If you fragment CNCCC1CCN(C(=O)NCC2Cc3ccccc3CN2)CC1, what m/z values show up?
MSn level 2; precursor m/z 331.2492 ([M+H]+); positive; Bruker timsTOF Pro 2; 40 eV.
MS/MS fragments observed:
over 30%	189.103 [C11H13N2O+], 146.097 [C10H12N+], 112.113 [C7H14N+], 105.071 [C8H9+]
5 to 30%	169.134 [C9H17N2O+], 144.082 [C10H10N+], 129.071 [C10H9+], 117.071 [C9H9+], 85.041 [C3H5N2O+]
up to 5%	143.155 [C8H19N2+], 126.129 [C8H16N+], 91.056 [C7H7+]
